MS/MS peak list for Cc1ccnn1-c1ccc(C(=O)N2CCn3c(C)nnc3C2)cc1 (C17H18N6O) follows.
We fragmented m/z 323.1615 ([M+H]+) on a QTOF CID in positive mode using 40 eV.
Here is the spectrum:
116.0499 (96), 130.0659 (38), 157.0766 (183), 185.0716 (999)
